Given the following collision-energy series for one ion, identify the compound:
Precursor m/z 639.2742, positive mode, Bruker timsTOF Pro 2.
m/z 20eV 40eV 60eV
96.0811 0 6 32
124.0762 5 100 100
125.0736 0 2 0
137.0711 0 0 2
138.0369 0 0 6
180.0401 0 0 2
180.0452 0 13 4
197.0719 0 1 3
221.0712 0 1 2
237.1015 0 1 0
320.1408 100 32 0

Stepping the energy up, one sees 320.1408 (C16H19FN3O3+) lose its lead to 124.0762 (C7H10NO+).
{"adduct": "[2M+H]+", "formula": "C16H18FN3O3", "name": "N-(1-cyclopropyl-5-oxopyrrolidin-3-yl)-4-acetamido-3-fluorobenzamide", "smiles": "CC(=O)Nc1ccc(C(=O)NC2CC(=O)N(C3CC3)C2)cc1F"}
